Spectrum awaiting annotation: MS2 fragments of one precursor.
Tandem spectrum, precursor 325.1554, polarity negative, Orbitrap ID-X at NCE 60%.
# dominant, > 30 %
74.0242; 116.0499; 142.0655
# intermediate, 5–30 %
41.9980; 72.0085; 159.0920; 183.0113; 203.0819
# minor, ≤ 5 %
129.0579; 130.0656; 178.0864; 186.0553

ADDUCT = [M-H]-
FORMULA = C19H22N2O3
SMILES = O=C(CC1=CCCCC1)NC(Cc1c[nH]c2ccccc12)C(=O)O
